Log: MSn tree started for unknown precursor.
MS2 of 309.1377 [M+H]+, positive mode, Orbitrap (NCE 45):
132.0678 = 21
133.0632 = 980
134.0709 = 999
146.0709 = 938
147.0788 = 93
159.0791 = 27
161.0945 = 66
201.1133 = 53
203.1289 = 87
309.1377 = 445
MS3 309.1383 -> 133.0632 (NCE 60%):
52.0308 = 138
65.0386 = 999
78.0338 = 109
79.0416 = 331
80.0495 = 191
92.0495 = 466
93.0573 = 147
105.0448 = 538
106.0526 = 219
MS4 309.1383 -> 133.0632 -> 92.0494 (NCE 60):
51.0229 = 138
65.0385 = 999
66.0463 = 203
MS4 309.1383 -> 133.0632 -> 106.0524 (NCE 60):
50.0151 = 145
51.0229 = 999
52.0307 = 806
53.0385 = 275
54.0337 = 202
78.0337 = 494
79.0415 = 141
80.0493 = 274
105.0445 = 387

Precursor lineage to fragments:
C14H21N4O2S+ -(C7H14NO2S)-> C7H7N3+ -(CHN2)-> C6H6N+
C14H21N4O2S+ -(C7H14NO2S)-> C7H7N3+ -(CHN)-> C6H6N2+
formula	C14H20N4O2S
smiles	CCCS(=O)(=O)N1CCN(c2nc3ccccc3[nH]2)CC1
